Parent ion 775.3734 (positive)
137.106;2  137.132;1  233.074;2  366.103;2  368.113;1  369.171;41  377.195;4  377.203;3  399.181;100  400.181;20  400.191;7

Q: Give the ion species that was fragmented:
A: [2M+Na]+
Q: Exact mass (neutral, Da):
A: 376.1911
Q: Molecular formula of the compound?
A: C19H25FN4O3
Q: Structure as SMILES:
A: Cc1nn(C)c(C)c1C(C)NC(=O)NCCc1cc(F)cc2c1OCOC2
Q: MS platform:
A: Bruker timsTOF Pro 2
Q: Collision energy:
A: 20/40/60 eV combined
Q: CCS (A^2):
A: 261.1
